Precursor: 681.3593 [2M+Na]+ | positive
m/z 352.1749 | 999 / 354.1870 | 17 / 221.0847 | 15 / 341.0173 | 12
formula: C17H23N5O2
instrument: Bruker timsTOF Pro 2
collision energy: 40 eV
ccs: 239.5
